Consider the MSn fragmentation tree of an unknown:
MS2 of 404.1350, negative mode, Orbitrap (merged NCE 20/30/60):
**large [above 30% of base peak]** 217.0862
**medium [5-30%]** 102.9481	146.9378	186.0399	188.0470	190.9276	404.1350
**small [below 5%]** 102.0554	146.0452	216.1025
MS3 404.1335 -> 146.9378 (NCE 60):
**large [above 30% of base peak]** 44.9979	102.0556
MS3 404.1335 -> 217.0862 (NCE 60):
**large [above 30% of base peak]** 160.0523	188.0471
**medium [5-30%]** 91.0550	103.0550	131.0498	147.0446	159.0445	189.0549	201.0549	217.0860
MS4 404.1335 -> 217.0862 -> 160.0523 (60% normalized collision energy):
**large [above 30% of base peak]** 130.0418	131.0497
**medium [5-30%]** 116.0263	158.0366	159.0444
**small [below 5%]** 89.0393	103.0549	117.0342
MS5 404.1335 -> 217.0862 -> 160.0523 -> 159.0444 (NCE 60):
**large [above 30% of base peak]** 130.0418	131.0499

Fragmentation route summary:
C20H22NO8- -(C7H9NO5)-> C13H13O3- -(C3H5O)-> C10H8O2- -(H)-> C10H7O2-
- PRECURSOR_TYPE: [M-H]-
- Neutral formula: C20H23NO8
- Predicted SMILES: CCCc1cc(=O)oc2c(C)c(OCC(=O)NC(CCC(=O)O)C(=O)O)ccc12
- State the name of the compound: EiM07-16914
